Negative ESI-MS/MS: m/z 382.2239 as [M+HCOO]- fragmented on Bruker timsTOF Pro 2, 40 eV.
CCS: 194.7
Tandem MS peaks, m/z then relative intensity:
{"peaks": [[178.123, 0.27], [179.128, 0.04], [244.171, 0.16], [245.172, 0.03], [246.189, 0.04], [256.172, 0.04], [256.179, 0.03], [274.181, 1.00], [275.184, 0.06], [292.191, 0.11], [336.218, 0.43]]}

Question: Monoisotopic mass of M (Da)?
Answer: 337.2253
Question: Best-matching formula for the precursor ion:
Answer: C20H32NO6-
Question: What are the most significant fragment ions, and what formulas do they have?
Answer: 336.218 C19H30NO4-, 292.191 C17H26NO3-, 274.181 C17H24NO2-, 244.171 C16H22NO-, 178.123 C11H16NO-
Question: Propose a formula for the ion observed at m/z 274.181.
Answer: C17H24NO2-
Question: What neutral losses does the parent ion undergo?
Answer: CH2O2 (formic acid from the adduct) to 336.218
Question: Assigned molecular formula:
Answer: C19H31NO4
Question: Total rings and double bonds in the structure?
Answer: 5
Question: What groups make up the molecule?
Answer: amide; alcohol
Question: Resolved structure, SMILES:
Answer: O=C(NCC1(OCCO)CCOCC1)C12CC3CC(CC(C3)C1)C2
